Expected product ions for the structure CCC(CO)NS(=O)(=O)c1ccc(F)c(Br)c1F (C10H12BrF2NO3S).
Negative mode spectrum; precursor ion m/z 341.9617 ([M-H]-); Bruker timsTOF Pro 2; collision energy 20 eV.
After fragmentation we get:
[78.919,3%] "Br-"
[187.927,16%]
[188.936,3%]
[203.923,30%]
[236.902,55%] "C6H3BrFO2S-"
[251.890,34%]
[321.956,100%] "C10H10BrFNO3S-"
[341.961,17%] "C10H11BrF2NO3S-"
